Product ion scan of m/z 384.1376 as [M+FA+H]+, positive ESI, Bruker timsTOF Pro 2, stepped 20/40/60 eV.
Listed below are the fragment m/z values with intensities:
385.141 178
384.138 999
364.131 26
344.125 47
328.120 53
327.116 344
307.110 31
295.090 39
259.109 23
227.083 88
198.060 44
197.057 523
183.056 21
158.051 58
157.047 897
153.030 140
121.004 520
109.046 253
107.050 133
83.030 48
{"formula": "C16H17F2N3O3", "precursor_ion": "C17H20F2N3O5+", "rdbe": "9", "groups": "amide, benzene ring, imidazole", "smiles": "CN(Cc1cccc(OC(F)F)c1)C(=O)c1cn2c(n1)COCC2"}
